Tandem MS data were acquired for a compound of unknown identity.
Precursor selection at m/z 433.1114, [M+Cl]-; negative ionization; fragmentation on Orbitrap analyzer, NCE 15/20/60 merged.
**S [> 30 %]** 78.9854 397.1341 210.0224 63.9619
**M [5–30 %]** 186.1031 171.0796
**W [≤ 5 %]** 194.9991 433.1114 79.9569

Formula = C20H22N4O3S
Name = 3-(1,3-dimethyl-4-phenyl-1H-pyrazol-5-yl)-1-[4-(methanesulfonylmethyl)phenyl]urea
Smiles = Cc1nn(C)c(NC(=O)Nc2ccc(CS(C)(=O)=O)cc2)c1-c1ccccc1
